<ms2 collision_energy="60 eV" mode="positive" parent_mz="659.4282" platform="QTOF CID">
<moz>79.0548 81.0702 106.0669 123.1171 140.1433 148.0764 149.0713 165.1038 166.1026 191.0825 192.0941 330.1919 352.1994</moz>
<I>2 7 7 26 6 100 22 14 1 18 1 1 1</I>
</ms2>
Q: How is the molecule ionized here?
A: [2M+H]+
Q: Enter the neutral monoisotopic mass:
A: 329.2103
Q: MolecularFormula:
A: C19H27N3O2
Q: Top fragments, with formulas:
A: 191.0825 C10H11N2O2+; 165.1038 C9H13N2O+; 149.0713 C8H9N2O+; 148.0764 C9H10NO+; 140.1433 C9H18N+; 123.1171 C9H15+; 106.0669 C7H8N+; 81.0702 C6H9+
Q: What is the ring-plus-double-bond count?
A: 8
Q: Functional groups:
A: amide; urea; benzene ring
Q: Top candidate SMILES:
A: CC(=O)Nc1cccc(CNC(=O)NC(C)C2CC3CCC2C3)c1
